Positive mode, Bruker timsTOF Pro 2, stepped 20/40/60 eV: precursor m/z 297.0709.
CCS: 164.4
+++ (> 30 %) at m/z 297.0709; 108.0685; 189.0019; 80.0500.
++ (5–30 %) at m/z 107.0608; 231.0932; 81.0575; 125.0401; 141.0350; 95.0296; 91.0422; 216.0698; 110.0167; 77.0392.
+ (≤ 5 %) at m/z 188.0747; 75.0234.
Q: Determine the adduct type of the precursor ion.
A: [M+H]+
Q: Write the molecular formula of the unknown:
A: C13H13FN2O3S
Q: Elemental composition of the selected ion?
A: C13H14FN2O3S+
Q: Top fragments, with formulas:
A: 189.0019 C7H6FO3S+; 125.0401 C7H6FO+; 108.0685 C6H8N2+; 107.0608 C6H7N2+; 80.0500 C5H6N+
Q: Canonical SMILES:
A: COc1cc(S(=O)(=O)Nc2ncccc2C)ccc1F
Q: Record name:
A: 4-fluoro-3-methoxy-N-(3-methylpyridin-2-yl)benzene-1-sulfonamide
